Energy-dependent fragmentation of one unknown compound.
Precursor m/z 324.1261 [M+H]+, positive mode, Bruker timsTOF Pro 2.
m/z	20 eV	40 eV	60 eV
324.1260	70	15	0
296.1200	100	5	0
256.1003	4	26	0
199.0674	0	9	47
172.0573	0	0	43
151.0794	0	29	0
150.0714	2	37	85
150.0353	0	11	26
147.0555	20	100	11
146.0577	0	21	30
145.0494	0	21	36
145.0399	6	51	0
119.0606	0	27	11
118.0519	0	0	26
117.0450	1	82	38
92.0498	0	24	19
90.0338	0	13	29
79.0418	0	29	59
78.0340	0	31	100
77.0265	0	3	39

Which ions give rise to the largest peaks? 256.1003 C13H11FN5+; 199.0674 C12H8FN2+; 151.0794 C9H10FN+; 150.0714 C9H9FN+; 150.0353 C8H5FNO+; 147.0555 C8H7N2O+; 145.0494 C7H5N4+; 145.0399 C8H5N2O+. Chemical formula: C17H14FN5O. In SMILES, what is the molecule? c12cc(F)ccc1CCCN2C(=O)c1cncc(-n2ccnn2)c1.
